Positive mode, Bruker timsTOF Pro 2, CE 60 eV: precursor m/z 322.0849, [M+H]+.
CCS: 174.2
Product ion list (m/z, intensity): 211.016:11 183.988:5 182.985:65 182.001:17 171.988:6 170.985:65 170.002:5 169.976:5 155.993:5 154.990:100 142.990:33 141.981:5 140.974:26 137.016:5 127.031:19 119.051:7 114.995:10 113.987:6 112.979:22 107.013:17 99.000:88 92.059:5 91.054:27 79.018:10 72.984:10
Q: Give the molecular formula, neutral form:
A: C16H16ClNO4
Q: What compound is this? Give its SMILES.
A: N1(C(=O)c2cc(Cl)c3c(c2)OCCCO3)CCOCC1C#C
